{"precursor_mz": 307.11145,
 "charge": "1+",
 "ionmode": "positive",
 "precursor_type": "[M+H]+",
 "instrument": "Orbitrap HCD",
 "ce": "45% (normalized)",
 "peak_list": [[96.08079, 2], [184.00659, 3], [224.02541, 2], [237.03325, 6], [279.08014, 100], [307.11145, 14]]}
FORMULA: C15H18N2O3S
SMILES: C(=O)(OCC)c1sc2nc3n(c(=O)c2c1C)CCCCC3
